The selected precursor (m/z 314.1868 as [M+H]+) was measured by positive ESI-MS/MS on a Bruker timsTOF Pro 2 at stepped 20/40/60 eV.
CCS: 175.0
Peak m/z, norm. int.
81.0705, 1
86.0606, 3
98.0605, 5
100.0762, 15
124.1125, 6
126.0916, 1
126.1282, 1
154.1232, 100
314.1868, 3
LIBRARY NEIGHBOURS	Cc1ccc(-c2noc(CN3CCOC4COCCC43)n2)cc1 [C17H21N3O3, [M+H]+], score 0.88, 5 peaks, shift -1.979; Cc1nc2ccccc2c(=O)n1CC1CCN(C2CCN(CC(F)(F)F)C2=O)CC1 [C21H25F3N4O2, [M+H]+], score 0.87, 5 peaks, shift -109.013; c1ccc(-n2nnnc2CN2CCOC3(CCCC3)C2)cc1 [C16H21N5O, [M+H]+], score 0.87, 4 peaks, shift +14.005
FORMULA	C18H23N3O2
DIAGNOSTIC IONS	100.0762 = methylene-morpholinium
GROUPS	tertiary amine, benzene ring, morpholine
SMILES	c1ccc(-c2noc(CCN3CCOCC3CC3CC3)n2)cc1
